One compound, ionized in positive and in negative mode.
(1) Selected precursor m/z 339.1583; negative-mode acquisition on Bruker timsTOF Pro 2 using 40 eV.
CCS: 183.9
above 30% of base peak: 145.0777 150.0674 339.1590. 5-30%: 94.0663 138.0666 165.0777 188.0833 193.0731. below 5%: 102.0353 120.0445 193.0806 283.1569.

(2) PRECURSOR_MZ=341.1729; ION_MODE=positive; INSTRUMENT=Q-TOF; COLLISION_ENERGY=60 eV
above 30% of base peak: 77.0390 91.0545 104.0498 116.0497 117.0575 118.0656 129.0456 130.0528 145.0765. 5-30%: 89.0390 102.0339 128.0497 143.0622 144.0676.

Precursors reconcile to 340.1656 from 339.1583 as [M-H]-, 340.1656 from 341.1729 as [M+H]+.
{"formula": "C17H20N6O2", "fragments": "from the [M+H]+ precursor, 145.0765 C9H9N2+, 130.0528 C8H6N2+, 118.0656 C8H8N+, 104.0498 C7H6N+, 77.0390 C6H5+", "smiles": "CN(C)c1cc(C#N)cc(C(=O)N2CCCCC2c2nc(=O)[nH][nH]2)c1"}
